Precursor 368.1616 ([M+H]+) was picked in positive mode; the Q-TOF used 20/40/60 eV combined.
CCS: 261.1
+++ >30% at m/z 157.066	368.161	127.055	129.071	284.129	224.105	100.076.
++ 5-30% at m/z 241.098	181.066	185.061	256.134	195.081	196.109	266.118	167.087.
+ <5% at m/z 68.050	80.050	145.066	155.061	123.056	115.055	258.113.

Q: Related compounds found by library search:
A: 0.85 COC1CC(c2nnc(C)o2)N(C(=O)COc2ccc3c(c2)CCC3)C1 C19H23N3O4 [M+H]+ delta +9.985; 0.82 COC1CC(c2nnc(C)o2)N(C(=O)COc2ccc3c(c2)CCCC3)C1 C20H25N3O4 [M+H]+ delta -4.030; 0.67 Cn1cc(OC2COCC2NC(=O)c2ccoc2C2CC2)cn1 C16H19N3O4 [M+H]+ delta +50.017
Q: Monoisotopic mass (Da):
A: 367.1532
Q: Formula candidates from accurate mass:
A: C14H27Cl2N5O2 (+0.4 ppm), C20H21N3O4 (+3.0 ppm), C14H26ClN3O6 (+9.0 ppm); 74 CHNOPSFCl formulas within 10 ppm
Q: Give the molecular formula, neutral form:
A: C20H21N3O4
Q: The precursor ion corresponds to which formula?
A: C20H22N3O4+
Q: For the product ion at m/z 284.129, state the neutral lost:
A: C3H4N2O
Q: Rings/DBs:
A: 12
Q: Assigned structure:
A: COC1CC(c2nnc(C)o2)N(C(=O)COc2ccc3ccccc3c2)C1
